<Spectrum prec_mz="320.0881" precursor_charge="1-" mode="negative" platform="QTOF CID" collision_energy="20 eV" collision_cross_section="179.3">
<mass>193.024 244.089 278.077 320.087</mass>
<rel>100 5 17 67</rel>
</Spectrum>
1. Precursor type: [M-H]-
2. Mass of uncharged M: 321.0947
3. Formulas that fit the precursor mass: C15H16FN3O2S (+2.0 ppm), C14H18ClF2NO3 (+3.3 ppm), C10H22F2NO4PS (-6.7 ppm); 61 CHNOPSFCl formulas within 10 ppm
4. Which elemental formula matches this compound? C15H16FN3O2S
5. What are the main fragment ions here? 278.077 C13H13FN3OS-, 193.024 C9H6FN2S-
6. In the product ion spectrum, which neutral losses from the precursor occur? C2H2O (ketene) to 278.077
7. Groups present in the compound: amide, benzene ring, thiazole, aryl fluoride
8. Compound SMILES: CC(=O)NC(C)(C)C(=O)Nc1nc(-c2ccc(F)cc2)cs1
